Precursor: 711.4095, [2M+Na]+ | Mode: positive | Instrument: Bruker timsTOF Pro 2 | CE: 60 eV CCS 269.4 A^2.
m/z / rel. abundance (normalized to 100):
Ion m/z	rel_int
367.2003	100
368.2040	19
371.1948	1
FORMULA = C20H28N2O3
